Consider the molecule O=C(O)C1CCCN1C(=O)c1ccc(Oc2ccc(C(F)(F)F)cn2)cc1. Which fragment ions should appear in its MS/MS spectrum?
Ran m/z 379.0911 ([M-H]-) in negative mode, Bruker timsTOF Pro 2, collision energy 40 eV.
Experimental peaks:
w 0-5%: m/z 142.011, 293.090, 307.068
m 5-30%: m/z 160.038, 238.047
s 30-100%: m/z 162.017
CCS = 191.0
